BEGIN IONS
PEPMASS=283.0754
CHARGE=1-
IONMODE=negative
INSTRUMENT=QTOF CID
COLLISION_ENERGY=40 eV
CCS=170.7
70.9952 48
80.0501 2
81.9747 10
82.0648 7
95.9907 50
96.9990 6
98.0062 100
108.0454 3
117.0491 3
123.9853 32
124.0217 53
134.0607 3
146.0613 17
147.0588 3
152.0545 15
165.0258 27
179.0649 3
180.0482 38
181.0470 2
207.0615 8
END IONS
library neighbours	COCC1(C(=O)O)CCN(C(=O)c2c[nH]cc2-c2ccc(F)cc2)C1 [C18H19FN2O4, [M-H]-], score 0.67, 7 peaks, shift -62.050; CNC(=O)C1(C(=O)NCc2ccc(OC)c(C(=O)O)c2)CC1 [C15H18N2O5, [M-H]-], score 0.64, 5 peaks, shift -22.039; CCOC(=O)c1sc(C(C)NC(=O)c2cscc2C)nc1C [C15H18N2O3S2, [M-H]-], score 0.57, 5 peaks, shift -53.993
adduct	[M-H]-
neutral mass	284.0831
formula	C12H16N2O4S
precursor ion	C12H15N2O4S-
fragments	207.0615 C10H11N2OS-, 180.0482 C9H10NOS-, 165.0258 C8H7NOS-, 123.9853 C5H2NOS-, 98.0062 C4H4NS-, 95.9907 C4H2NS-, 82.0648 C5H8N-, 81.9747 C3NS-
smiles	COCC1(C(=O)O)CCCN1C(=O)c1scnc1C
